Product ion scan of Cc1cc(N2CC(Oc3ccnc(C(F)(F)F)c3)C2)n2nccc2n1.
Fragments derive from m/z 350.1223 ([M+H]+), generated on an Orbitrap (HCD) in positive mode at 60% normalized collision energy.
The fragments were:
66.0335   79, 119.0600   95, 132.0553   143, 134.0709   121, 160.0867   76, 161.0820   999, 182.0412   82, 187.0979   181
